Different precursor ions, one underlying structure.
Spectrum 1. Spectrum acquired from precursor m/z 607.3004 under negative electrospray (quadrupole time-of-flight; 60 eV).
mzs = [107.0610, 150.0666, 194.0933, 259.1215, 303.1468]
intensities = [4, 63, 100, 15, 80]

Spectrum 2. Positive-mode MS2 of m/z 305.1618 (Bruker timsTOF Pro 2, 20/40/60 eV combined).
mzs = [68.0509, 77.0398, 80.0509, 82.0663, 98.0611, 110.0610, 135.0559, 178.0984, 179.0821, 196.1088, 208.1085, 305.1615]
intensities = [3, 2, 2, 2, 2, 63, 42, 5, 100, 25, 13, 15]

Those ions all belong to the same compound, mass 304.1538 from 607.3004 as [2M-H]-; 304.1545 from 305.1618 as [M+H]+.
Write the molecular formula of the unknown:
C15H20N4O3
Assigned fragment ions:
from the [2M-H]- precursor, 303.1468 C15H19N4O3-, 259.1215 C13H15N4O2-, 194.0933 C9H12N3O2-, 150.0666 C7H8N3O-, 107.0610 C6H7N2-
Molecular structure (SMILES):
Cc1noc(C)c1CNC(=O)c1n[nH]c2c1CC(C)OC2C
